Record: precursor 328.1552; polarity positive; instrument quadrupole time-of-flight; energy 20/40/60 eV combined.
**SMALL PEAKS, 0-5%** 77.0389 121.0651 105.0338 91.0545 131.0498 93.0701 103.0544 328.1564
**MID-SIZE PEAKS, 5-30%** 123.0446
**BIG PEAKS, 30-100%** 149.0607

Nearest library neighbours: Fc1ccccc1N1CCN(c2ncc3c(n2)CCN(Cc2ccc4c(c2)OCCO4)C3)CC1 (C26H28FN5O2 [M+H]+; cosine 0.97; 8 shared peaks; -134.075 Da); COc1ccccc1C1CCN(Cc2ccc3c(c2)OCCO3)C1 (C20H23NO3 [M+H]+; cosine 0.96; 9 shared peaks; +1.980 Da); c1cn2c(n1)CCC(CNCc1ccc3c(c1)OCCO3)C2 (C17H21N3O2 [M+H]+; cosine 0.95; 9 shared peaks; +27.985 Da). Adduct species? [M+H]+. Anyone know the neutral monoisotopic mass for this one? 327.1471. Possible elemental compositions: C20H17N5 (-1.4 ppm), C19H21NO4 (+2.6 ppm), C17H26FNS2 (-3.5 ppm), C13H23F2NO6 (-4.3 ppm), C9H25N7O2S2 (-9.8 ppm); 39 CHNOPSFCl formulas within 10 ppm. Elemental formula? C19H21NO4. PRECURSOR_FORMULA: C19H22NO4+. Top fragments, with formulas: 149.0607 C9H9O2+; 123.0446 C7H7O2+; 121.0651 C8H9O+; 77.0389 C6H5+. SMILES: O1CCOc2ccc(CN(C)Cc3cccc(C(=O)OC)c3)cc21. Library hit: methyl 3-({[(2,3-dihydro-1,4-benzodioxin-6-yl)methyl](methyl)amino}methyl)benzoate.
